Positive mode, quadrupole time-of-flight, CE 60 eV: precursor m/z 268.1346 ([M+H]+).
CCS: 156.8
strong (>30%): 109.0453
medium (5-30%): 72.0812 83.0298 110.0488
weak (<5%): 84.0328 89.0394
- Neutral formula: C14H18FNO3
- Propose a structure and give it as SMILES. c1cc(CC(=O)NC(C(=O)OC)C(C)C)ccc1F
- Name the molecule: methyl 2-[2-(4-fluorophenyl)acetamido]-3-methylbutanoate
